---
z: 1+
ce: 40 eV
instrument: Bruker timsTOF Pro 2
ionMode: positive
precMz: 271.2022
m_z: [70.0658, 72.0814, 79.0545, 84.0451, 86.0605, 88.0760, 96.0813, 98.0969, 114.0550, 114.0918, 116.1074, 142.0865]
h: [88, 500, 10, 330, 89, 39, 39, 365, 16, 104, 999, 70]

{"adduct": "[M+H]+", "formula": "C14H26N2O3", "fragments": "116.1074 C6H14NO+; 98.0969 C6H12N+; 72.0814 C4H10N+", "smiles": "CC(C)OC1CC(NC(=O)N2CCCOC(C)C2)C1", "name": "2-methyl-N-[(1s,3s)-3-(propan-2-yloxy)cyclobutyl]-1,4-oxazepane-4-carboxamide"}
